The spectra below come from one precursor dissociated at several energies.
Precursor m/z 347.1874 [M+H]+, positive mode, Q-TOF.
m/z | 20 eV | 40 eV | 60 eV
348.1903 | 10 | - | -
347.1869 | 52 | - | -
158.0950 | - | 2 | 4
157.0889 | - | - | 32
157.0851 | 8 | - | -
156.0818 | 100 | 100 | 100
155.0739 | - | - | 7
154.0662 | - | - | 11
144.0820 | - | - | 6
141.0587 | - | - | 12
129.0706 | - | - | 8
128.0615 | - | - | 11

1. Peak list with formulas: 157.0889 C11H11N+; 156.0818 C11H10N+; 154.0662 C11H8N+; 141.0587 C10H7N+
2. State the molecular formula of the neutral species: C21H22N4O
3. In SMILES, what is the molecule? Cc1ccc2cc(CNC3CCN(C(=O)c4cccnc4)C3)ccc2n1
